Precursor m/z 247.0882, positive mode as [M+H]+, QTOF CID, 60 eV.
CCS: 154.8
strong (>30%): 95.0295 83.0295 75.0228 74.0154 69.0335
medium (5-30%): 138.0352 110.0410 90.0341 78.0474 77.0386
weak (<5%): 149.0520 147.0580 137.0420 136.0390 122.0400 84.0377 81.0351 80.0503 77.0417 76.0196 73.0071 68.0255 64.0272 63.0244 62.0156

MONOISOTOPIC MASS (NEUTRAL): 246.0805
Give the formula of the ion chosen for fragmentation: C13H12FN2O2+
Which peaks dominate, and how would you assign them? 138.0352 C7H5FNO+; 110.0410 C6H5FN+; 95.0295 C6H4F+; 75.0228 C6H3+; 74.0154 C6H2+
Write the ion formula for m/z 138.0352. C7H5FNO+
Fragment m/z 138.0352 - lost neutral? C6H7NO
Are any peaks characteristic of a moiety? 77.0386 = phenyl
Which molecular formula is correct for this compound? C13H11FN2O2
Determine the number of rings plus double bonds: 9
Which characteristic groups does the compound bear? amide, benzene ring, aryl fluoride
Give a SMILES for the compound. O=C(Nc1cccc(F)c1)c1cc(C2CC2)on1
